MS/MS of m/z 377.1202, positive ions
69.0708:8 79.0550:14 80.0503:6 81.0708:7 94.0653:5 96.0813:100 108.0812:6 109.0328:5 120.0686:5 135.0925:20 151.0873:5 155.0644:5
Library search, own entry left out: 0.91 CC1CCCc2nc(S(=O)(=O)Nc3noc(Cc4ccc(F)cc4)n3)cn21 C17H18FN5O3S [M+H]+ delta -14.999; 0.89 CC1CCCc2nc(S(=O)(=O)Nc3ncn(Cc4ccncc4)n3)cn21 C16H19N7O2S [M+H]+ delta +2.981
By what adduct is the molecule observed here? [M+H]+
What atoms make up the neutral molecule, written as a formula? C16H17FN6O2S
SMILES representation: CC1CCCc2nc(S(=O)(=O)Nc3ncn(-c4ccc(F)cc4)n3)cn21
Instrument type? Bruker timsTOF Pro 2
Which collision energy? 60 eV
CCS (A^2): 190.4
